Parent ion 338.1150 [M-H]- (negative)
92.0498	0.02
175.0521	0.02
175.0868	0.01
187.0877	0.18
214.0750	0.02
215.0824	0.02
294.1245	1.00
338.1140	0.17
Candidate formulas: C18H17N3O4 (+1.1 ppm), C11H14FN9O3 (+5.6 ppm), C14H13N9O2 (+9.0 ppm); 61 CHNOPSFCl formulas within 10 ppm. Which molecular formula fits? C18H17N3O4. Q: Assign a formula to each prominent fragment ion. 294.1245 C17H16N3O2-; 187.0877 C11H11N2O-. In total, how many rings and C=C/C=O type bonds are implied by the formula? 12. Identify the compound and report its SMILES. CC1CC(NC(=O)c2ccc(C(=O)O)nc2)C(=O)N1c1ccccc1. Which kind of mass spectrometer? Bruker timsTOF Pro 2. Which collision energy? 20 eV. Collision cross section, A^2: 194.1.
